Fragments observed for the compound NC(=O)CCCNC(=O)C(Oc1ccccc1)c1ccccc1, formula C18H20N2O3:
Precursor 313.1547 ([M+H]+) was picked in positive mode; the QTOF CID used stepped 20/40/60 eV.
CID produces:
strong (>30%): 86.0601 183.0808 191.1183
medium (5-30%): 106.0654 107.0491 131.0859 155.0859 165.0703 174.0918 189.0918 202.0867 219.1128
Collision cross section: 176.9
